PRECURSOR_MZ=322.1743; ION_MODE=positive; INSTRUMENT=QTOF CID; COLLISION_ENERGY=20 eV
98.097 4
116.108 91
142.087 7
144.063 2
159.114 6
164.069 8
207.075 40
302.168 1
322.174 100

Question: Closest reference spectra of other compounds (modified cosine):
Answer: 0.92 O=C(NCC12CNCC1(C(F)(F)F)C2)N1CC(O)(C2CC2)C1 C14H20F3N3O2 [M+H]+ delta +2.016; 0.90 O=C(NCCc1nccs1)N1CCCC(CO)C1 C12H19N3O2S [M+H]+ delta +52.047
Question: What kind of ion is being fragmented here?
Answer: [M+H]+
Question: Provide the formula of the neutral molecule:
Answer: C14H22F3N3O2
Question: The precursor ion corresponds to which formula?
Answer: C14H23F3N3O2+
Question: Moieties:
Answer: alcohol; secondary amine; urea; piperidine; pyrrolidine; trifluoromethyl
Question: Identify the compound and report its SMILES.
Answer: CC(C)C1(O)CN(C(=O)NCC23CNCC2(C(F)(F)F)C3)C1
